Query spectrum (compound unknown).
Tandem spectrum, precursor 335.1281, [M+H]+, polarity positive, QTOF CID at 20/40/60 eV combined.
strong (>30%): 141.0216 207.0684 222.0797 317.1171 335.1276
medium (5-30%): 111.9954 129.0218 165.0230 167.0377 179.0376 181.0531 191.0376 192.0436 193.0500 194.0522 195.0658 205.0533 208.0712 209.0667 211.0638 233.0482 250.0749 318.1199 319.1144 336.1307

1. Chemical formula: C16H19ClN4O2
2. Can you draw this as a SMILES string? OC1(Cc2nc(C3CC3)no2)CCCN(c2ccc(Cl)cn2)C1
